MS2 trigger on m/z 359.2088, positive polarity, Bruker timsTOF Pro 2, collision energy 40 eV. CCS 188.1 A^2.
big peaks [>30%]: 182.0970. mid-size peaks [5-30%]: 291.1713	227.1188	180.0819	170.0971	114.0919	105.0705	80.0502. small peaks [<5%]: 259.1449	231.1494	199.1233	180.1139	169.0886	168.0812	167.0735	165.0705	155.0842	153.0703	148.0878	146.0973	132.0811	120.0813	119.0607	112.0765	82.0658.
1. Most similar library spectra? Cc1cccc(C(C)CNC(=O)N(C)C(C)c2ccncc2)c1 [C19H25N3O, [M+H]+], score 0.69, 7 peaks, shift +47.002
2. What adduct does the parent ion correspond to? [M+H]+
3. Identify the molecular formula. C19H26N4O3
4. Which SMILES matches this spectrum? C1(OC)CC(c2ncc[nH]2)N(CC(=O)NCc2ccccc2COC)C1
